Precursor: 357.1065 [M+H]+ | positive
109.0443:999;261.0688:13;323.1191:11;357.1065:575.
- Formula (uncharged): C19H17FN2O2S
- Fragment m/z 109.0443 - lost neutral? C12H12N2O2S
- Rings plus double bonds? 12
- Groups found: thioether; benzene ring; aryl fluoride
- Inferred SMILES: CCOc1ccc(-n2ccnc(SCc3ccccc3F)c2=O)cc1
- Instrument: Orbitrap ID-X
- Which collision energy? NCE 20
